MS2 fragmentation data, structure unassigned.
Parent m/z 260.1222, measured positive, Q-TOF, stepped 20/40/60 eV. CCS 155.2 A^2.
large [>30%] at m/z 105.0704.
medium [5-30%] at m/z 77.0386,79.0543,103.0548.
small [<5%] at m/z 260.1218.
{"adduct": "[M+H]+", "formula": "C14H17N3S", "smiles": "C=CCn1c(C)nnc1SCc1ccccc1C"}
